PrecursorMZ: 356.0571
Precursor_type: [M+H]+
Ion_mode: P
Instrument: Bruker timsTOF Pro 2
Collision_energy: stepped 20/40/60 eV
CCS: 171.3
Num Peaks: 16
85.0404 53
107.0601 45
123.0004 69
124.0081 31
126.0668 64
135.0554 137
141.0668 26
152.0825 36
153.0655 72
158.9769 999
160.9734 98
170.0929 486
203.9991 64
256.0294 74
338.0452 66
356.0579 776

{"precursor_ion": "C15H16Cl2N3O3+", "neutral_losses": "H2O (water) to 338.0452", "formula": "C15H15Cl2N3O3", "groups": "amide; benzene ring; pyrazole; aryl chloride", "smiles": "O=C(Cc1cccc(Cl)c1Cl)NC1COCC1Oc1cn[nH]c1"}
